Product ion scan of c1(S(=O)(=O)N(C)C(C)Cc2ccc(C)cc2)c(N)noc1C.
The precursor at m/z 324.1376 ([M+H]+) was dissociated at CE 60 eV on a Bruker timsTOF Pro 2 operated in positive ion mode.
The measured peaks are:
77.0395, 15 (C6H5+)
79.0551, 16 (C6H7+)
91.0547, 2 (C7H7+)
103.0548, 12 (C8H7+)
105.0704, 100 (C8H9+)
Collision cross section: 165.8
